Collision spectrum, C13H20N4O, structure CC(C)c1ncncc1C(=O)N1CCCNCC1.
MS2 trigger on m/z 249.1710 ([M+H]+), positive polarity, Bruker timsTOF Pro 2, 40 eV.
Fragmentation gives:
strong (>30%): 121.077 [C7H9N2+] 131.061 [C8H7N2+] 149.072 [C8H9N2O+]
medium (5-30%): 77.040 94.066 [C6H8N+] 104.050 [C7H6N+] 119.061 [C7H7N2+] 122.061
